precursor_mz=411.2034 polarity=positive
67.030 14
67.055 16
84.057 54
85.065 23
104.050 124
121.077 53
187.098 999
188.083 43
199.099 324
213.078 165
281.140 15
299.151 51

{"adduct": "[M+H]+", "candidate_formulas": "C15H23F5N8 (-1.1 ppm), C12H30ClF3N8S (+1.6 ppm), C22H26N4O4 (+1.8 ppm), C18H36ClN2O2PS (+9.2 ppm), C14H25F3N8O3 (-9.9 ppm); 104 CHNOPSFCl formulas within 10 ppm", "formula": "C22H26N4O4", "fragments": "299.151 C16H19N4O2+, 213.078 C11H9N4O+, 199.099 C11H11N4+, 188.083 C10H10N3O+, 187.098 C10H11N4+", "smiles": "O=C(Nc1cc(NC(=O)C2CCCOC2)nc(-c2ccccc2)n1)C1CCCOC1", "instrument": "Bruker timsTOF Pro 2", "collision_energy": "60 eV", "ccs": "206.6"}
